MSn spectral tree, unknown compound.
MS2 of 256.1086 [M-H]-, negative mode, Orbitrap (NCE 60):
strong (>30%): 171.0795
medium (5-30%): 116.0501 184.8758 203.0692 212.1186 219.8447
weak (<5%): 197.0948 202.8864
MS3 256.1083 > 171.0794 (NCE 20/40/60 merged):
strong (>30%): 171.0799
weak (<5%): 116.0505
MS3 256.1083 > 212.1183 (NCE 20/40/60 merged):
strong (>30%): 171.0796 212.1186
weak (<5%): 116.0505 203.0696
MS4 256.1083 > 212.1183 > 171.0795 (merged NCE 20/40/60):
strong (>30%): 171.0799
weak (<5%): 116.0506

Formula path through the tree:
C14H14N3O2- -(C4H5O2)-> C10H9N3-
C14H14N3O2- -(CO2)-> C13H14N3- -(C3H5)-> C10H9N3-
Formula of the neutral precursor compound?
C14H15N3O2
What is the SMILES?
n12c(nnc1-c1cccc(C)c1)CCC(C(=O)O)C2
